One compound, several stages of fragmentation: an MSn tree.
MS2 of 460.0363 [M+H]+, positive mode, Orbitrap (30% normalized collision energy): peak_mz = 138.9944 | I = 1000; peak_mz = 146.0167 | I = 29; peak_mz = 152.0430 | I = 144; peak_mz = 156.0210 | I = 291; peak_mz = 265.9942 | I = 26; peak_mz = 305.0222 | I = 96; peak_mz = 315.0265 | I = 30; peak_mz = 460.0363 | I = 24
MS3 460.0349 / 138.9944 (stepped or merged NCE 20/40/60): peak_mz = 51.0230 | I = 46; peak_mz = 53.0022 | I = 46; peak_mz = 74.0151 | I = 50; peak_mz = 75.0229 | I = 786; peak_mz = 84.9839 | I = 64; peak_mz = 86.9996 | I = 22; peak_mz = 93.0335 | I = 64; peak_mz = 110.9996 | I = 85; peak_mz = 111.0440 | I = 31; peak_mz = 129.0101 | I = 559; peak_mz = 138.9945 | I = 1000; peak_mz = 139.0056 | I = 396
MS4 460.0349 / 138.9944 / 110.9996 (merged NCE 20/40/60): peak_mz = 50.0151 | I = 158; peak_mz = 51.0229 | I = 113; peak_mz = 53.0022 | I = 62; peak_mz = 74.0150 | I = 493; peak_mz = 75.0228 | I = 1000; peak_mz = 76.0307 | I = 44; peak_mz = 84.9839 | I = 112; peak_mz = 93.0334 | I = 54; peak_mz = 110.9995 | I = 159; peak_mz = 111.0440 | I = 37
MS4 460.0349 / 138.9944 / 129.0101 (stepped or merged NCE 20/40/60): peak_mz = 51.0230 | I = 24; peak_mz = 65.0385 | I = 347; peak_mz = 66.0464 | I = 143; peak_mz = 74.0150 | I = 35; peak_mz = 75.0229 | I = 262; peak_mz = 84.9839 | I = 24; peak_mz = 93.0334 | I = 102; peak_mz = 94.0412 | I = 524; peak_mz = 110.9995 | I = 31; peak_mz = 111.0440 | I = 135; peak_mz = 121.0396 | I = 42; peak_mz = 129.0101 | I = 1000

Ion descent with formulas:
C18H12Cl2F4N5O+, minus C11H8ClF4N5 gives C7H4ClO+, minus CO gives C6H4Cl+
1. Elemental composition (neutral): C18H11Cl2F4N5O
2. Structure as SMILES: O=C(NC(=Nc1cc(C(F)(F)F)[nH]n1)Nc1cc(F)cc(Cl)c1)c1cccc(Cl)c1
3. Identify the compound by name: Parimifasor
